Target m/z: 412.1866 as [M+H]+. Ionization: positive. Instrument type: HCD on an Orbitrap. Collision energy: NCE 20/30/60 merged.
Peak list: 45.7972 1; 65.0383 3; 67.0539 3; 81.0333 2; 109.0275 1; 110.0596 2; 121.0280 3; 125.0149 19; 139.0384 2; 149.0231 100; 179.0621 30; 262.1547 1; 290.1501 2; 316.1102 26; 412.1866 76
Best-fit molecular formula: C22H25N3O5
Compound: 1-(2H-1,3-BENZODIOXOLE-5-CARBONYL)-4-[5-METHYL-4-(PYRROLIDINE-1-CARBONYL)-1,3-OXAZOL-2-YL]PIPERIDINE
Give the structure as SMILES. Cc1oc(C2CCN(C(=O)c3ccc4c(c3)OCO4)CC2)nc1C(=O)N1CCCC1
